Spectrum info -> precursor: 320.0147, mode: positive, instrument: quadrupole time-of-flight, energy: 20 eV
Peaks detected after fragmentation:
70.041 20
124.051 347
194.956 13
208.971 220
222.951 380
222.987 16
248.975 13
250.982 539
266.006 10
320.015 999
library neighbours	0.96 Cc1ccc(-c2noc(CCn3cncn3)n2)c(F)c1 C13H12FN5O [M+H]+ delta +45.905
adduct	[M+H]+
neutral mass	319.0069
formula	C12H10BrN5O
fragments	250.982 C10H8BrN2O+, 222.951 C8H4BrN2O+, 208.971 C8H6BrN2+
rdbe	10
smiles	Brc1ccccc1-c1noc(CCn2cncn2)n1
